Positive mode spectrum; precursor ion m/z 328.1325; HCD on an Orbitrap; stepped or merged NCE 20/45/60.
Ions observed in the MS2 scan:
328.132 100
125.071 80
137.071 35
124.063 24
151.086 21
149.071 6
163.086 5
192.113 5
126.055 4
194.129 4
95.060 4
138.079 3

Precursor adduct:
[M+H]+
Provide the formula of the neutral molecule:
C14H21N3O4S
Predicted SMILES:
COc1ccnc(N2CCN(S(=O)(=O)C3CCOC3)CC2)c1
